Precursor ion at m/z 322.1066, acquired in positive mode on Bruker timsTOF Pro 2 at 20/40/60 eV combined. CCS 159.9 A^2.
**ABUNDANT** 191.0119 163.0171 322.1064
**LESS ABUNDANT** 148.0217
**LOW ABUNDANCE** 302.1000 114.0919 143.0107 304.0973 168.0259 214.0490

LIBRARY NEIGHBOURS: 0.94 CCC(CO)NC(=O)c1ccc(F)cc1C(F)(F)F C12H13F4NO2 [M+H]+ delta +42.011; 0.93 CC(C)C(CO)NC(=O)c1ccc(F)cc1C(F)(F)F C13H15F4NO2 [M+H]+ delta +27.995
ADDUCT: [M+H]+
CANDIDATE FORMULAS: C14H15F4NO3 (+1.6 ppm), C14H18F3NO2S (-5.3 ppm), C14H21ClFNO2S (+8.6 ppm); 62 CHNOPSFCl formulas within 10 ppm
FORMULA: C14H15F4NO3
SMILES: CC1COC(CO)CN1C(=O)c1ccc(F)cc1C(F)(F)F
